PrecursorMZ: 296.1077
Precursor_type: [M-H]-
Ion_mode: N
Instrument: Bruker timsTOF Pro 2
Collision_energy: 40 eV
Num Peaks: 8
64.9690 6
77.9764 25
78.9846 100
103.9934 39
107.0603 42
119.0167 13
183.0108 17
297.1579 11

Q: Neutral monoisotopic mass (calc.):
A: 297.1147
Q: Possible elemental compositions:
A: C13H19N3O3S (+0.9 ppm), C12H21ClFNO4 (+2.2 ppm), C10H17F6NO2 (-4.6 ppm), C11H24NO4PS (-4.7 ppm), C12H22Cl2FN3 (-8.4 ppm); 33 CHNOPSFCl formulas within 10 ppm
Q: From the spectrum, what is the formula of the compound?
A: C13H19N3O3S
Q: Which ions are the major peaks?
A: 107.0603 C6H7N2-; 78.9846 CH3O2S-; 77.9764 CH2O2S-
Q: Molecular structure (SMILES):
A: Cc1ncccc1NC(=O)CC1CS(=O)(=O)CCN1C
Q: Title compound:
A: 2-(4-methyl-1,1-dioxo-1lambda6-thiomorpholin-3-yl)-N-(2-methylpyridin-3-yl)acetamide
